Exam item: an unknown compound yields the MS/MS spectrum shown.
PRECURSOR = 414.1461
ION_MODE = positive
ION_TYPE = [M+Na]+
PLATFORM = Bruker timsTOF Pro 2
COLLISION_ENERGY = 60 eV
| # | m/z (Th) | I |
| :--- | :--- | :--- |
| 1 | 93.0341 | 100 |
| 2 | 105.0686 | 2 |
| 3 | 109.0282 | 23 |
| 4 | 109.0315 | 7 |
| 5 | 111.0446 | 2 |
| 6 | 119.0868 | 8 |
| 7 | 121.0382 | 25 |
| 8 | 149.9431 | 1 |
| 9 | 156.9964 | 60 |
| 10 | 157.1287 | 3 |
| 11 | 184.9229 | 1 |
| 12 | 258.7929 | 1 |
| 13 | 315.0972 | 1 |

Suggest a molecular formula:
C19H25N3O4S
Predicted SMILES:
CC(C)Oc1ccc(S(=O)(=O)NC2(c3noc(C4CC4)n3)CCCC2)cc1
Putative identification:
N-[1-(5-cyclopropyl-1,2,4-oxadiazol-3-yl)cyclopentyl]-4-(propan-2-yloxy)benzene-1-sulfonamide
